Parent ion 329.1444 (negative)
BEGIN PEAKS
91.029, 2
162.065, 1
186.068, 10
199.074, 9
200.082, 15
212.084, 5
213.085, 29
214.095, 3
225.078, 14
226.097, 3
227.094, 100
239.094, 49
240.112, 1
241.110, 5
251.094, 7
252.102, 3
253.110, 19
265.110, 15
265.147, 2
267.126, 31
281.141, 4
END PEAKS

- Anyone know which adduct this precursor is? [M-H]-
- Write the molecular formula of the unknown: C17H22N4OS
- Proposed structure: CSCC1CCN(c2ccc(-c3nc(C)c(C)c(=O)[nH]3)cn2)C1
- Instrument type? Bruker timsTOF Pro 2
- CE: 60 eV
- CCS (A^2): 194.3
